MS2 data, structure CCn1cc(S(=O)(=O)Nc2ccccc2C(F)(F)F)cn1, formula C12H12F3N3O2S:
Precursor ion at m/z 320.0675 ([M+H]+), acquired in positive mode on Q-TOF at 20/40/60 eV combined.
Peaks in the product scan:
81.0452=5(C4H5N2+) 96.0687=29(C5H8N2+) 114.0282=6 141.0393=12 159.0230=7(C5H7N2O2S+) 160.0409=6 161.0466=12 188.0631=6 300.0623=14(C12H12F2N3O2S+) 320.0686=100(C12H13F3N3O2S+)
